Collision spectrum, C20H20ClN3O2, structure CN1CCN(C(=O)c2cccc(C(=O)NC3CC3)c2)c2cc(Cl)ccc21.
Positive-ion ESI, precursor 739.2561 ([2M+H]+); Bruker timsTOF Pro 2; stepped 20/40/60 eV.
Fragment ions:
ABUNDANT (over 30%): m/z 188.0709 [C11H10NO2+],370.1320 [C20H21ClN3O2+]
LESS ABUNDANT (5 to 30%): m/z 285.0792 [C16H14ClN2O+],313.0739 [C17H14ClN2O2+]
Collision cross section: 255.3
